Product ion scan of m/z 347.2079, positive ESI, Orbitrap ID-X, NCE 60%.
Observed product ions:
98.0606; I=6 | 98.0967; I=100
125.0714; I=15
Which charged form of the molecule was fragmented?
[M+H]+
Neutral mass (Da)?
346.2005
Annotate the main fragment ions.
125.0714 C6H9N2O+, 98.0967 C6H12N+, 98.0606 C5H8NO+
Based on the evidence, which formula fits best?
C18H26N4O3
Substructure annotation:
amide, lactam, piperidine, pyrimidine
Putative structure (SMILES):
N1CC(C(=O)N2CCC(COc3ncnc(C)c3C)CC2)CCC1=O
